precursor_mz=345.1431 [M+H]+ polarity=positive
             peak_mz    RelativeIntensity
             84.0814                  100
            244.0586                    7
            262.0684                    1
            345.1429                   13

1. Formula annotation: C16H19F3N2O3
2. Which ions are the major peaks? 244.0586 C11H9F3NO2+, 84.0814 C5H10N+
3. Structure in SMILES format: O=C(CCC(F)(F)F)Nc1ccc(C(=O)OC2CCNCC2)cc1
4. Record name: piperidin-4-yl 4-(4,4,4-trifluorobutanamido)benzoate
5. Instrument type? Bruker timsTOF Pro 2
6. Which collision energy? 20 eV
7. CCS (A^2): 191.9
